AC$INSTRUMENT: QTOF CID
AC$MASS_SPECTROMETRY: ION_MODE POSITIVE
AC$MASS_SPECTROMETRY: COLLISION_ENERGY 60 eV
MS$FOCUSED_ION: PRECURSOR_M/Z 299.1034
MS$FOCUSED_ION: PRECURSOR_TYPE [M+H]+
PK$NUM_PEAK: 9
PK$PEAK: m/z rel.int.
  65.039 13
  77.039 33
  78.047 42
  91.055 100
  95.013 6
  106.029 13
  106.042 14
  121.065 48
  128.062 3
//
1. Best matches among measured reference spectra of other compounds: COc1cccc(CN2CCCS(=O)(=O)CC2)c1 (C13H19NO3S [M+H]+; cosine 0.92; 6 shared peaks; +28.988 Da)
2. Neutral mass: 298.0954
3. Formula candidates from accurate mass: C16H14N2O4 (+2.6 ppm), C16H14F4O (-6.6 ppm), C9H19FN4O2S2 (+9.3 ppm); 44 CHNOPSFCl formulas within 10 ppm
4. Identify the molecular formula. C16H14N2O4
5. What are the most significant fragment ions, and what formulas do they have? 121.065 C8H9O+; 106.042 C7H6O+; 91.055 C7H7+; 78.047 C6H6+; 77.039 C6H5+
6. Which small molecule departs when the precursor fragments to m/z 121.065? C8H6N2O3
7. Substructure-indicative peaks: 91.055 = benzyl/tropylium, 77.039 = phenyl
8. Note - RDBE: 11
9. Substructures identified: amide, methoxy, benzene ring, furan
10. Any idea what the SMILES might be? COc1cccc(CNC(=O)c2ncoc2-c2ccco2)c1
